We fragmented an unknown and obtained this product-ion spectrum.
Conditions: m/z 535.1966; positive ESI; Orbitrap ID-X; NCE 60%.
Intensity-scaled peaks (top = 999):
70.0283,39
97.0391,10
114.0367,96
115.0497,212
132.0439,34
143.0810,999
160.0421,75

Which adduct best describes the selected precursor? [M+NH4]+. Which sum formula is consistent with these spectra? C23H27N5O7S. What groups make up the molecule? carboxylic acid, amide, lactam, imide, urea, thioether, benzene ring. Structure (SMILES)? CCN1CCN(C(=O)NC(C(=O)NC2C(=O)N3C2SC(C)(C)C3C(=O)O)c2ccccc2)C(=O)C1=O. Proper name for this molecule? piperacillin.
